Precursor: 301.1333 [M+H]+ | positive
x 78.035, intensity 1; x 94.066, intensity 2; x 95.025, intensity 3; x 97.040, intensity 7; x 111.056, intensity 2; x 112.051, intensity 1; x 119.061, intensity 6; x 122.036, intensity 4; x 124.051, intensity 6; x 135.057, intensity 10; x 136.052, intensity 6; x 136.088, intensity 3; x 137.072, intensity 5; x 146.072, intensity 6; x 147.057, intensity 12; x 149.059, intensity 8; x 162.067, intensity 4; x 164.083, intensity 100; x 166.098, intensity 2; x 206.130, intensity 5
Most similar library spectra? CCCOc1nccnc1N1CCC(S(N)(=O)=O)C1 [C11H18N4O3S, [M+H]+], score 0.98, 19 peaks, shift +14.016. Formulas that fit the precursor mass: C13H26Cl2O3 (+0.4 ppm), C12H20N4O3S (+1.4 ppm), C12H17FN4O4 (+8.8 ppm); 37 CHNOPSFCl formulas within 10 ppm. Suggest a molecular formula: C12H20N4O3S. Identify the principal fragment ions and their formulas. 164.083 C8H10N3O+, 147.057 C5H11N2OS+, 135.057 C7H7N2O+, 119.061 C7H7N2+, 97.040 C4H5N2O+. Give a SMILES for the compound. CCCOc1nccnc1N1CCC(S(=O)(=O)NC)C1. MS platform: Bruker timsTOF Pro 2. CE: 40 eV. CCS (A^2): 166.8.
